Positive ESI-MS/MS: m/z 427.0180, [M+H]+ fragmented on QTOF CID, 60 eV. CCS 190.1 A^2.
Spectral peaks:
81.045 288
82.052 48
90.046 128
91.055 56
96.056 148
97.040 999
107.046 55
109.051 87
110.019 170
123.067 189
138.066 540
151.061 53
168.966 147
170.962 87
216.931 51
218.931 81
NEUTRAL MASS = 426.0110
FORMULA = C14H15BrN6O3S
FRAGMENTS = 168.966 C7H6Br+, 110.019 C6H6S+, 97.040 C4H5N2O+, 96.056 C4H6N3+, 81.045 C4H5N2+
SMILES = Cc1nc(Cn2nnc(NS(=O)(=O)c3ccc(Br)c(C)c3)c2C)no1
